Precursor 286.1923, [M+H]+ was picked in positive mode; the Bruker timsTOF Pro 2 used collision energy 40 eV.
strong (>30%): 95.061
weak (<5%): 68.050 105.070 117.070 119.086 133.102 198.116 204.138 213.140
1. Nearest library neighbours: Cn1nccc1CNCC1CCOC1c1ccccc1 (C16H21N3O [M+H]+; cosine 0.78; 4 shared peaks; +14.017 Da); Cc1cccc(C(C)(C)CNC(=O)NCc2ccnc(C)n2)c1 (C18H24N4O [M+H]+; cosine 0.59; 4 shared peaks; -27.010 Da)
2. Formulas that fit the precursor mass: C17H23N3O (+3.2 ppm), C7H21F2N9O (+4.6 ppm), C11H25F2N3O3 (-4.8 ppm), C12H23F4N3 (+7.8 ppm), C10H20FN9 (+8.6 ppm); 11 CHNOPSFCl formulas within 10 ppm
3. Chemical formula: C17H23N3O
4. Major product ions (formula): 95.061 C5H7N2+
5. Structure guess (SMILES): CCc1ccc(C2CN(Cc3ccnn3C)CCO2)cc1
6. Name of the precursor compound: 2-(4-ethylphenyl)-4-[(1-methyl-1H-pyrazol-5-yl)methyl]morpholine
